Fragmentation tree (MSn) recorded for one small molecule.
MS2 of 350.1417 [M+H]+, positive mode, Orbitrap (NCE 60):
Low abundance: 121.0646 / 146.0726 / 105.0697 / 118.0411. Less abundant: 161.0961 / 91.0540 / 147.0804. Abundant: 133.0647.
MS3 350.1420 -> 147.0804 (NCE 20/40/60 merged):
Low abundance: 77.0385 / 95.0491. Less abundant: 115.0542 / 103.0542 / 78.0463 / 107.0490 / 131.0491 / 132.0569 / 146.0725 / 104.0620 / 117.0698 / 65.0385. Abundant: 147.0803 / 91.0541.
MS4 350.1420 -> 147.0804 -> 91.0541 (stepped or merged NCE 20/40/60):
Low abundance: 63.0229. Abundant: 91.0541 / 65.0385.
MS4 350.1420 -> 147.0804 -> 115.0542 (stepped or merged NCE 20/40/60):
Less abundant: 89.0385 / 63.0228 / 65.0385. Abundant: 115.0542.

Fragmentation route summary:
C18H24NO4S+ -(C8H13NO3S)-> C10H11O+ -(C3H4O)-> C7H7+
C18H24NO4S+ -(C8H13NO3S)-> C10H11O+ -(CH4O)-> C9H7+
{"formula": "C18H23NO4S", "smiles": "COc1ccc(C2(C(=O)N3CC4CCS(=O)(=O)C4C3)CCC2)cc1"}
